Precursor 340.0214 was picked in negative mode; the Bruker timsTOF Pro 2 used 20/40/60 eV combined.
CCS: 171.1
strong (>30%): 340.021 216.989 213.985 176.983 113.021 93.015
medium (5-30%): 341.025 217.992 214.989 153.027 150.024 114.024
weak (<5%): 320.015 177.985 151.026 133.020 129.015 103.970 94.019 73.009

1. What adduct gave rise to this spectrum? [M-H]-
2. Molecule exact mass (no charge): 341.0282
3. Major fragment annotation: 320.015 C13H7FN3O4S-, 176.983 C6H3F2O2S-, 113.021 C6H3F2-
4. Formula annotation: C13H9F2N3O4S
5. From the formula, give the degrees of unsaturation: 10
6. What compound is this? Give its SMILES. Cc1occc1-c1nnc(NS(=O)(=O)c2cc(F)ccc2F)o1
7. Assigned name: 2,5-difluoro-N-[5-(2-methylfuran-3-yl)-1,3,4-oxadiazol-2-yl]benzene-1-sulfonamide
